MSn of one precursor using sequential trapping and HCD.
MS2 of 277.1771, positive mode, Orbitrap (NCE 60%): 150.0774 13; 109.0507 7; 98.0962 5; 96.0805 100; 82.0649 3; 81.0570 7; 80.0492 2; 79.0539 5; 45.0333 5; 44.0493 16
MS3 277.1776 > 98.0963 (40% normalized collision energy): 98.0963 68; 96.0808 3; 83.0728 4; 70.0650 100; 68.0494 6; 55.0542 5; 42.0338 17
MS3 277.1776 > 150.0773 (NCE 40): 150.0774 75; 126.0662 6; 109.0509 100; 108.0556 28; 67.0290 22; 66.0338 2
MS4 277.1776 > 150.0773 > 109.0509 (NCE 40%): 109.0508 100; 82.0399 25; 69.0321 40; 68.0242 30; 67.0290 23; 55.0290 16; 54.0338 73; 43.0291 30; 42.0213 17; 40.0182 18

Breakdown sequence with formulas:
C13H21N6O+ -(C7H9N5O)-> C6H12N+
C13H21N6O+ -(C7H13NO)-> C6H8N5+ -(C2H3N)-> C4H5N4+
{"adduct": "[M+H]+", "formula": "C13H20N6O", "smiles": "COCC1(CNc2cc(C)nc3ncnn23)CCCN1"}
